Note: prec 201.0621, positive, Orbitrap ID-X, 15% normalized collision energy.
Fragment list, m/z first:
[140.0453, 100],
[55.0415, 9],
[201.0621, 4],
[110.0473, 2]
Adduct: [M+H]+. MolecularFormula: C6H8N4O4. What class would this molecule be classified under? Organoheterocyclic compounds > Azoles > Imidazoles. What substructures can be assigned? nitro, carbamate, imidazole. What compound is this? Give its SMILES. Cn1c([N+](=O)[O-])cnc1COC(N)=O. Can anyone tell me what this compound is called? ronidazole.
